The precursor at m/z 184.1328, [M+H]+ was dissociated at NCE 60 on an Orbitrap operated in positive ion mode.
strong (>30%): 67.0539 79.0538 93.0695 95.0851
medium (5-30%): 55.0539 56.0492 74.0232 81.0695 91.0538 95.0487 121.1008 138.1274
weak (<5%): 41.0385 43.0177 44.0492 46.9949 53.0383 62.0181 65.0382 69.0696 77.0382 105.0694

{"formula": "C10H17NO2", "name": "decahydroquinoline-2-carboxylic acid", "smiles": "C1CCC2CCC(C(=O)O)NC2C1"}
